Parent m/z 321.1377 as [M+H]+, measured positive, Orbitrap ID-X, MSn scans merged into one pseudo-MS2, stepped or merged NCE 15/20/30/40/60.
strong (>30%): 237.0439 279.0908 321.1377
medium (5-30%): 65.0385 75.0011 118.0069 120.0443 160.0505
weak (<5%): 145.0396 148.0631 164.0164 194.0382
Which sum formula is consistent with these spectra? C15H20N4O2S
Report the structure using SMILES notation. CCCSc1n[nH]c(=O)nc1Nc1ccccc1OC(C)C
